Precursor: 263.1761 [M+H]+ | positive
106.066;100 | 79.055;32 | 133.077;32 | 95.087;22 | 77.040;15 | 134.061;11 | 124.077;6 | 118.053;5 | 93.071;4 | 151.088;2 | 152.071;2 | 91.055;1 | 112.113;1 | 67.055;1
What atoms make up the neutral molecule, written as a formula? C15H22N2O2. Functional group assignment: amide; alcohol; pyridine. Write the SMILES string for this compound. c1cc(CC)nc(C(=O)NC(CO)C2CCCC2)c1. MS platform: Bruker timsTOF Pro 2. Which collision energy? 40 eV. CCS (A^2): 167.7.
